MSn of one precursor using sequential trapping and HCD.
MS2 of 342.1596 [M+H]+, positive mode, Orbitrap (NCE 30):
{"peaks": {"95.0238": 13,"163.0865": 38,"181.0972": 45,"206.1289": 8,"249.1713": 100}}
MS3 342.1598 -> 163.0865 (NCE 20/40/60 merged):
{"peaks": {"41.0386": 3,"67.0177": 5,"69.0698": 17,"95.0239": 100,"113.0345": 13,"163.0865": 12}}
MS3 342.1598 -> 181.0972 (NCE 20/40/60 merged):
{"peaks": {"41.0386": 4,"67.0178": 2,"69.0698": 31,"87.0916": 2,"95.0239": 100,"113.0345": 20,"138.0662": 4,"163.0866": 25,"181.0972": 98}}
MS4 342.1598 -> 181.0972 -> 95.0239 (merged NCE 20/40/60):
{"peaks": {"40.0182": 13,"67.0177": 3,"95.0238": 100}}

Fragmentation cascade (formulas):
C14H24N5O3S+ -(C5H13N3O2S)-> C9H11N2O+
formula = C14H23N5O3S
smiles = CNS(=O)(=O)N1CCN(C(=O)c2ccn(C3CCCC3)n2)CC1
